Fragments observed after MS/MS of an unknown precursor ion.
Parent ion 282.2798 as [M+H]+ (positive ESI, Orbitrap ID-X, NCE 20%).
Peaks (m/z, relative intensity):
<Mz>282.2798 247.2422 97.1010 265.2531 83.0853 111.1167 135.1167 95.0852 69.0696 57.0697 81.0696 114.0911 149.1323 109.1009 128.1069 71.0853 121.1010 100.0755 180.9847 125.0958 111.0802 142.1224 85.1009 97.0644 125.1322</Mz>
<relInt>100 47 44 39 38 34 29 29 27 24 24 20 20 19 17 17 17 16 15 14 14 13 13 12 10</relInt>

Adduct [M+H]+ -> M = 282.2798 - 1.0073 = 281.2725 Da
Only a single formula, C18H35NO, lies within 5 ppm of the measured mass (+2.3 ppm, RDBE 2).
Subformula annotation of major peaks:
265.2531 C18H33O+, loss of ammonia (H3N)
247.2422 C18H31+, loss of H5NO
135.1167 C10H15+, loss of C8H21NO
111.1167 C8H15+, loss of C10H21NO
97.1010 C7H13+, loss of C11H23NO
95.0852 C7H11+, loss of C11H25NO
83.0853 C6H11+, loss of C12H25NO
The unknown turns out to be Oleamide; its formula is C18H35NO and its SMILES is CCCCCCCCC=CCCCCCCCC(N)=O.
